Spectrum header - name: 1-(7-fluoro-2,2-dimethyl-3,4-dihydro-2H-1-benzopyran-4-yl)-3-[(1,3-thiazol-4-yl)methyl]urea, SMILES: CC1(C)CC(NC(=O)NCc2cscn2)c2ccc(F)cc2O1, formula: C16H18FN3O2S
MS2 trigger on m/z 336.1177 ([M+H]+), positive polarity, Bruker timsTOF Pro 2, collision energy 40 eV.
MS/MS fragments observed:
above 30% of base peak: [179.0870]
5-30%: [98.0064,109.0453,115.0329,125.0403,137.0403,151.0561]
below 5%: [123.0608,139.0556,151.0924,164.0639]
